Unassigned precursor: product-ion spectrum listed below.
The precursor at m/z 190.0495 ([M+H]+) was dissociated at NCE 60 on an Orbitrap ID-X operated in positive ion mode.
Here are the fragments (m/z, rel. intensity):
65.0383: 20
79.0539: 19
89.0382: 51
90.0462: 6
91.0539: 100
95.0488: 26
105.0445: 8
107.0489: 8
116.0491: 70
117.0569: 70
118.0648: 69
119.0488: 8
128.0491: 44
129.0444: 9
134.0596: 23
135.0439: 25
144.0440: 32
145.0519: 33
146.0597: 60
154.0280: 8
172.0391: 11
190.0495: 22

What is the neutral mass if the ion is [M+H]+? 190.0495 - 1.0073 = 189.0422 Da.
For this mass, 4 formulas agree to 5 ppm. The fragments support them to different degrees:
C8H9F2NS -0.8 ppm, 48%
C10H7NO3 -2.0 ppm, 96%
C5H8ClN5O +2.6 ppm, 3%
C5H7F4NO2 +4.9 ppm, 0%
Discriminating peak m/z 146.0597: C10H7NO3 explains as C9H8NO+; C8H9F2NS has no candidate.
Fragments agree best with C10H7NO3, which has 8 rings plus double bonds and a -2.0 ppm error.
Fragment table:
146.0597 C9H8NO+, loss of carbon dioxide (CO2)
118.0648 C8H8N+, loss of C2O3
117.0569 C8H7N+, loss of C2HO3
116.0491 C8H6N+, loss of C2H2O3
89.0382 C7H5+, loss of C3H3NO3
Which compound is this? 3-(1,3-oxazol-5-yl)benzoic Acid, C10H7NO3, SMILES O=C(O)c1cccc(-c2cnco2)c1.
